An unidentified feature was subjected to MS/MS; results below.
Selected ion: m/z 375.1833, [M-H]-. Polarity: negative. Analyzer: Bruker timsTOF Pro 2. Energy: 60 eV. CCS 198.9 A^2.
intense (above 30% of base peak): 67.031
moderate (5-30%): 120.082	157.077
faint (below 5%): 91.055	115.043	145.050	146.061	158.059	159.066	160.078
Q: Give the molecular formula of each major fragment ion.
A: 157.077 C10H9N2-; 146.061 C9H8NO-; 120.082 C8H10N-; 67.031 C3H3N2-
Q: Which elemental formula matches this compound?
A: C22H24N4O2
Q: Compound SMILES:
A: c1cc(Cn2cccn2)ccc1C(=O)N(C)CC(=O)Nc1c(C)cccc1C
